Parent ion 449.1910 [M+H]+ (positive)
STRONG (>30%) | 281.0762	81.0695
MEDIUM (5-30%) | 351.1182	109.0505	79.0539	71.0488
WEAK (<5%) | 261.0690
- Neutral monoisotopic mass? 448.1835
- Determine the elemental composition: C21H23F3N6O2
- PRECURSOR_FORMULA: C21H24F3N6O2+
- Detected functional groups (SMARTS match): alcohol, aniline nitrogen, benzene ring, imidazole, pyrimidine, aryl fluoride
- Annotated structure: OC1CCC(Nc2ncc3nc(Nc4c(F)cc(F)cc4F)n(C4CCOC4)c3n2)CC1
- Identify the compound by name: Tanzisertib
- Instrument: Orbitrap ID-X
- Which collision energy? 60% (normalized)
